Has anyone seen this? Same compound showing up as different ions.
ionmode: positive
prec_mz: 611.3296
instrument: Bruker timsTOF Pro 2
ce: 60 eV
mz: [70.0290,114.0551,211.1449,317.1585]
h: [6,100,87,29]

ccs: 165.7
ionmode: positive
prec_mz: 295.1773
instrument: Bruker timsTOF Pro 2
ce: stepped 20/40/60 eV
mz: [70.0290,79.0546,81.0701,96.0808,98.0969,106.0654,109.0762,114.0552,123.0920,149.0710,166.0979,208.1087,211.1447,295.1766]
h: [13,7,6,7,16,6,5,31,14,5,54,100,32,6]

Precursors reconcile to 294.1702 from 611.3296 as [2M+Na]+, 294.1700 from 295.1773 as [M+H]+.
Formula: C14H22N4O3
Fragments: from the [2M+Na]+ precursor, 317.1585 C14H22N4NaO3+, 211.1449 C11H19N2O2+, 114.0551 C5H8NO2+, 70.0290 C3H4NO+
Smiles: C1CCCCC(c2noc(C)n2)N1C(=O)N1CCOCC1
